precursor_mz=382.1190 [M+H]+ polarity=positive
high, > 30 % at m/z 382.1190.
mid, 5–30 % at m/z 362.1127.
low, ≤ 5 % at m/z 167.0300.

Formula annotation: C18H18F3N3OS. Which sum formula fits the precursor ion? C18H19F3N3OS+. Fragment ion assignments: 362.1127 C18H18F2N3OS+. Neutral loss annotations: FH (hydrogen fluoride) to 362.1127. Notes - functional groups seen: amide; benzene ring; pyrrolidine; thiazole; trifluoromethyl. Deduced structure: O=C(Cc1ccc(C(F)(F)F)cc1)N1CC2CN(c3nccs3)CC2C1. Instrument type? Orbitrap ID-X. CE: NCE 20.
